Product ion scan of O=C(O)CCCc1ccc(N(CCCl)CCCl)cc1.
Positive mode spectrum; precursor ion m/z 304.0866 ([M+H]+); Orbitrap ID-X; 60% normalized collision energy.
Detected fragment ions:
strong (>30%): 168.0574 174.0913 192.1017
medium (5-30%): 46.0650 118.0649 119.0728 129.0697 132.0806 146.0962 156.0806
weak (<5%): 62.9994 104.0494 106.0649 144.0806
